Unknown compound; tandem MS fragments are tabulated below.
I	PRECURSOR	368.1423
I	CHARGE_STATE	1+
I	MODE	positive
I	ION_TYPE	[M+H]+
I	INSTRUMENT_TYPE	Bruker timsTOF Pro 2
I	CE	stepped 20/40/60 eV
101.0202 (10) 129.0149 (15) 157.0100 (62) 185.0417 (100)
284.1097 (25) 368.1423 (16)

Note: [M+H]+ assumed; M = 368.1423 - 1.0073 = 367.1350 Da.
88 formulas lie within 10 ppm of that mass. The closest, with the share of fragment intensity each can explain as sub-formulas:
C10H19F2N9O2S -0.1 ppm, 100%
C12H17N9O5 -0.7 ppm, 100%
C17H19F2N3O4 +1.8 ppm, 100%
C11H21N5O9 +3.0 ppm, 100%
C13H18FN9OS +3.0 ppm, 100%
Product-ion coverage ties C17H19F2N3O4 with C12H17N9O5; formula assigned as C17H19F2N3O4 (+1.8 ppm, RDBE 9).
Annotated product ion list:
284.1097 C14H16F2NO3+, loss of C3H4N2O
185.0417 C9H7F2O2+, loss of C8H13N3O2
157.0100 C7H3F2O2+, loss of C10H17N3O2
129.0149 C6H3F2O+, loss of C11H17N3O3
101.0202 C5H3F2+, loss of C12H17N3O4
Cleavage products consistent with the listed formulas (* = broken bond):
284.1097 *C1CC(OC)CN1C(=O)c1c(F)ccc(OCC)c1F
185.0417 *C(=O)c1c(F)ccc(OCC)c1F
157.0100 *Oc1ccc(F)c(C(*)=O)c1F
129.0149 *Oc1ccc(F)c(*)c1F
Correct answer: CCOc1ccc(F)c(C(=O)N2CC(OC)CC2c2nnc(C)o2)c1F with formula C17H19F2N3O4
